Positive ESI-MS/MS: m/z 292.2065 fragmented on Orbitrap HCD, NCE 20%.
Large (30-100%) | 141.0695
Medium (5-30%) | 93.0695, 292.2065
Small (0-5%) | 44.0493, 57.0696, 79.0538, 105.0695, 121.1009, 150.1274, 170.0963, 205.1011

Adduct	[M+H]+
Formula	C21H25N
Class	Benzenoids / Naphthalenes
Smiles	CN(CC=CC#CC(C)(C)C)Cc1cccc2ccccc12
Name	terbinafine
